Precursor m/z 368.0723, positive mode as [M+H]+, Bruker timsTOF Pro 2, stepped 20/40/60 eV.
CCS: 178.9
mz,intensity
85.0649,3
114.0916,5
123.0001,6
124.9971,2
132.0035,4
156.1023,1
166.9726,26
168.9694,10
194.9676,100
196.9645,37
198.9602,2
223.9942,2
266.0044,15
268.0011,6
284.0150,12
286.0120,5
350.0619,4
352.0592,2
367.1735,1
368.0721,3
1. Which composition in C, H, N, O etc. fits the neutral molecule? C17H18ClNO4S
2. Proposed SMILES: O=C(O)CCN(C(=O)c1sc2ccccc2c1Cl)C1CCOCC1
